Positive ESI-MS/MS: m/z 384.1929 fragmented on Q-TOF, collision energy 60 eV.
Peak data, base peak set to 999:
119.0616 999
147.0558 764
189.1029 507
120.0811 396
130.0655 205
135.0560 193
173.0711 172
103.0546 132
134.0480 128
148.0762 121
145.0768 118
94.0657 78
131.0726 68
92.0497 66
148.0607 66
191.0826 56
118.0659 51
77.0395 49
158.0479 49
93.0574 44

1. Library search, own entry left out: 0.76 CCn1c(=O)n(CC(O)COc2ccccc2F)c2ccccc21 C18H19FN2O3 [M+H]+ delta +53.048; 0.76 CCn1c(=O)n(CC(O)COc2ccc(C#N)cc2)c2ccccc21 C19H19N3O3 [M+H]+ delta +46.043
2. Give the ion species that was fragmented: [M+H]+
3. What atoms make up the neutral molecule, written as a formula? C21H25N3O4
4. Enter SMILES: N(C(C)=O)c1ccc(OCC(O)Cn2c(=O)n(CCC)c3ccccc32)cc1
